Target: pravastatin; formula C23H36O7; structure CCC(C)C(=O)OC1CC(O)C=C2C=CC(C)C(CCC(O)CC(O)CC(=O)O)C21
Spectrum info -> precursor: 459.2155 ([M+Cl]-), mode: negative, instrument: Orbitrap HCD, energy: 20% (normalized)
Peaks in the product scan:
mass        norm. int.
423.237     100
321.169     42
303.159     19
59.014      8
101.061     7
44.998      3
85.029      3
